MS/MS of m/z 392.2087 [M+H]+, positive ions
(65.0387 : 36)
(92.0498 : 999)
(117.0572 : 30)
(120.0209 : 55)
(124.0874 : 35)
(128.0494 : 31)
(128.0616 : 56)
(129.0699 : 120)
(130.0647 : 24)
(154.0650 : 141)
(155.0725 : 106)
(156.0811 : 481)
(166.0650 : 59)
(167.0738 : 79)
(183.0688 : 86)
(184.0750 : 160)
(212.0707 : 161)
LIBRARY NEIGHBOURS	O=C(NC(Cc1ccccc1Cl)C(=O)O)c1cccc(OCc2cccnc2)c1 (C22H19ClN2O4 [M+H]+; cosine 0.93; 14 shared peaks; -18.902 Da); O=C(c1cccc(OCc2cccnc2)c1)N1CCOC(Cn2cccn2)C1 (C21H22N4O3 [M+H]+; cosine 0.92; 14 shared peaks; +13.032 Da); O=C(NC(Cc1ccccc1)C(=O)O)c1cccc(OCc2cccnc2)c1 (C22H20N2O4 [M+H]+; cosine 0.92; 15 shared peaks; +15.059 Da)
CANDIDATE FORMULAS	C22H25N5O2 (+1.5 ppm), C16H27F2N5O4 (-4.3 ppm), C14H32F3N5S2 (-9.5 ppm); 64 CHNOPSFCl formulas within 10 ppm
FORMULA	C22H25N5O2
PRECURSOR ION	C22H26N5O2+
FRAGMENTS	212.0707 C13H10NO2+; 184.0750 C12H10NO+; 167.0738 C12H9N+; 166.0650 C12H8N+; 156.0811 C11H10N+; 155.0725 C11H9N+; 154.0650 C11H8N+; 92.0498 C6H6N+
SMILES	c1(OCc2cccnc2)cccc(C(=O)N2CCC(c3n[nH]c(CC)n3)CC2)c1
INSTRUMENT	Bruker timsTOF Pro 2
COLLISION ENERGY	60 eV
CCS	191.2
